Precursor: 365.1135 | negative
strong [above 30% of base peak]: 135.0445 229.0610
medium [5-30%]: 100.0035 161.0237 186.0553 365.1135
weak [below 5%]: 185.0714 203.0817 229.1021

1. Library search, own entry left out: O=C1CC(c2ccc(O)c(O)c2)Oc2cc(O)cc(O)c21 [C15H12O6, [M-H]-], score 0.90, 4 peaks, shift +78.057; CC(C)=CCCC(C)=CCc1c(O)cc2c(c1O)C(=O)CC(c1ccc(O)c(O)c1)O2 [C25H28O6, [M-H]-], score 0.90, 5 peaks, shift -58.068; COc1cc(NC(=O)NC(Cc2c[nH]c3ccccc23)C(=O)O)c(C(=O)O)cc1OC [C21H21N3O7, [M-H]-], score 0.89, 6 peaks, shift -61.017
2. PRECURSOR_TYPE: [M-H]-
3. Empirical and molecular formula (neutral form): C20H18N2O5
4. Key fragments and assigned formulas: 229.0610 C12H9N2O3-, 161.0237 C9H5O3-, 135.0445 C8H7O2-
5. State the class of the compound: Organic acids and derivatives / Carboxylic acids and derivatives
6. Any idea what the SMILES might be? O=C(C=Cc1ccc(O)c(O)c1)NC(Cc1c[nH]c2ccccc12)C(=O)O
7. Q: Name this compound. N-Caffeoyltryptophan
8. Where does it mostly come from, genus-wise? Coffea
9. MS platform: Orbitrap ID-X
10. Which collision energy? NCE 20%
